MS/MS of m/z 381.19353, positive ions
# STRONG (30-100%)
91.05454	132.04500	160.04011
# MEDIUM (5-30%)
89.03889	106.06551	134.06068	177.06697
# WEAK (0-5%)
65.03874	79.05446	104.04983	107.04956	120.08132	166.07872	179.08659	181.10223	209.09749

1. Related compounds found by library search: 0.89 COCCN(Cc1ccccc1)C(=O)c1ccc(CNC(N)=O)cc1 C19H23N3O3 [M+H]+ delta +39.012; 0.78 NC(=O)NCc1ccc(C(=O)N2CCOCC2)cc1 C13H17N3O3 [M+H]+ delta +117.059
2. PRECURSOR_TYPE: [M+H]+
3. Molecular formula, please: C21H24N4O3
4. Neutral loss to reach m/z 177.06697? C12H16N2O
5. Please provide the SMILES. NC(=O)NCc1ccc(C(=O)NCC2CC(=O)N(Cc3ccccc3)C2)cc1
6. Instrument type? Orbitrap ID-X
7. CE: NCE 60
